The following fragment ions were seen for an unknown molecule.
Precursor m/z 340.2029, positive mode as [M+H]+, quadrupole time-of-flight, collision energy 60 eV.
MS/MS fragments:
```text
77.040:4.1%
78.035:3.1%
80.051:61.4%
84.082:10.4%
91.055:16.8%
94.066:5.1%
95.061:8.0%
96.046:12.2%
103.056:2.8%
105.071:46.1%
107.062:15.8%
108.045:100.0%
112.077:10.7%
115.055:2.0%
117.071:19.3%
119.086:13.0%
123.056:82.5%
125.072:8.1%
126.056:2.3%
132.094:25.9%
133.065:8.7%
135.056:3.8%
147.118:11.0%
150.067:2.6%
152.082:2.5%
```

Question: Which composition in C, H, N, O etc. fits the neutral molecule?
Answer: C20H25N3O2
Question: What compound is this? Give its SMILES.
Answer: C(Cc1ccc(C(C)(C)C)cc1)C(=O)N1CCc2nc[nH]c(=O)c2C1
